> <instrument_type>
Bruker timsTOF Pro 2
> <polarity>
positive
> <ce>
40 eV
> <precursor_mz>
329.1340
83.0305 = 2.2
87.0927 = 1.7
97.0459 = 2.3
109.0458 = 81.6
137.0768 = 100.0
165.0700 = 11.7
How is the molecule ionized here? [M+H]+. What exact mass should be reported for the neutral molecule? 328.1257. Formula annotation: C15H21FN2O3S. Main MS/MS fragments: 137.0768 C9H10F+; 109.0458 C7H6F+. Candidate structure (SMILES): CC(C)(C(=O)N1CCC(NS(C)(=O)=O)C1)c1cccc(F)c1.
